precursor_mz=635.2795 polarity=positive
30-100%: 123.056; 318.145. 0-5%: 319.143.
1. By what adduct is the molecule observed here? [2M+H]+
2. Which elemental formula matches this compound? C16H19N3O4
3. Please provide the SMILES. Cc1c(C(=O)NCCc2ccc(OCC(=O)O)cc2)cnn1C
4. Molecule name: 2-(4-{2-[(1,5-dimethyl-1H-pyrazol-4-yl)formamido]ethyl}phenoxy)acetic acid
5. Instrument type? Bruker timsTOF Pro 2
6. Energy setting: 40 eV
7. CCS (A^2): 235.4
